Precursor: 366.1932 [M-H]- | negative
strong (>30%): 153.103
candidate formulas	C20H25N5O2 (-0.9 ppm), C19H29NO6 (+2.7 ppm), C17H28F3NO4 (+9.4 ppm); 32 CHNOPSFCl formulas within 10 ppm
formula	C20H25N5O2
fragments	153.103 C8H13N2O-
groups	amide, urea, benzene ring, pyrrolidine, pyrazole
smiles	O=C(NC1CC1)C1CCCN1C(=O)NCc1cnn(Cc2ccccc2)c1
instrument	Bruker timsTOF Pro 2
collision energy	20 eV
ccs	190.0
